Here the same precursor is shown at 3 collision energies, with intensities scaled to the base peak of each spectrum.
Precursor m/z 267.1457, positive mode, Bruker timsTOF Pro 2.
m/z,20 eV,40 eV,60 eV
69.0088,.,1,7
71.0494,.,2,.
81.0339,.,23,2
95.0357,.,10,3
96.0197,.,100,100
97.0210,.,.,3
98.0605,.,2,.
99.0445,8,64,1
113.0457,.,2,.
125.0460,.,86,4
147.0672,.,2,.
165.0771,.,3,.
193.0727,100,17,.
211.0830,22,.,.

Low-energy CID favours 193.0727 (C8H9N4O2+), whereas high-energy CID favours 96.0197 (C3H2N3O+).
{"adduct": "[M+H]+", "fragments": "211.0830 C8H11N4O3+; 193.0727 C8H9N4O2+; 125.0460 C4H5N4O+; 99.0445 C5H7O2+; 96.0197 C3H2N3O+; 95.0357 C3H3N4+; 81.0339 C5H5O+", "formula": "C12H18N4O3", "smiles": "C(C)(C)(C)n1cnc(C(=O)NCC2(C(=O)O)CC2)n1", "name": "1-{[(1-tert-butyl-1H-1,2,4-triazol-3-yl)formamido]methyl}cyclopropane-1-carboxylic acid"}
